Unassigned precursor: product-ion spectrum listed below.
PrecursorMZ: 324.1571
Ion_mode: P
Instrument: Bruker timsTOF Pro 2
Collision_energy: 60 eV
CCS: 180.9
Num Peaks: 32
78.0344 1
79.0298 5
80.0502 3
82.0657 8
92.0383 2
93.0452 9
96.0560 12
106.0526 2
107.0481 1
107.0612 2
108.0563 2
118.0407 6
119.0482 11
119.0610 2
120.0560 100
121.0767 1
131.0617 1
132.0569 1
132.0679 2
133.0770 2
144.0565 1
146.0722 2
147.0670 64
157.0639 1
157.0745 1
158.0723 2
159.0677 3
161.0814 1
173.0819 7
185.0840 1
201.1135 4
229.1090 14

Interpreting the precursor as [M+H]+ gives M = 324.1571 - 1.0073, i.e. 323.1498 Da.
formula_candidates=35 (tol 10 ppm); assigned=C16H17N7O; error=+1.1 ppm; rdbe=12
Annotated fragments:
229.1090 C12H13N4O+, loss of C4H5N3
147.0670 C7H7N4+, loss of C9H11N3O
120.0560 C6H6N3+, loss of C10H12N4O
96.0560 C4H6N3+, loss of C12H12N4O
82.0657 C5H8N+, loss of C11H10N6O
Possible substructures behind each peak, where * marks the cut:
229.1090 *C(=O)C1CCN(c2ccc3nccn3n2)CC1
120.0560 *c1ccc2nccn2n1
96.0560 *Nc1ncccn1
82.0657 *C1CCN(*)CC1
In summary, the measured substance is O=C(Nc1ncccn1)C1CCN(c2ccc3nccn3n2)CC1, of composition C16H17N7O.
